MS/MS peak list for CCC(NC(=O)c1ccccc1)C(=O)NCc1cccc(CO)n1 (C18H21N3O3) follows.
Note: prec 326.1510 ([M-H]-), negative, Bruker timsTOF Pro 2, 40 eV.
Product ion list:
  326.1522 [13] C18H20N3O3-
  296.1406 [19] C17H18N3O2-
  248.1034 [11] C12H14N3O3-
  218.0938 [10] C11H12N3O2-
  205.0975 [14] C11H13N2O2-
  188.0719 [28] C11H10NO2-
  186.0800 [17] C11H10N2O-
  171.0563 [30] C10H7N2O-
  162.0927 [18] C10H12NO-
  160.0765 [19] C10H10NO-
  160.0408 [26] C9H6NO2-
  144.0817 [17] C10H10N-
  137.0720 [8] C7H9N2O-
  135.0562 [10] C7H7N2O-
  120.0452 [100] C7H6NO-
  119.0619 [14] C7H7N2-
  116.0514 [25] C8H6N-
  108.0454 [11] C6H6NO-
  92.0508 [34] C6H6N-
  77.0396 [25] C6H5-
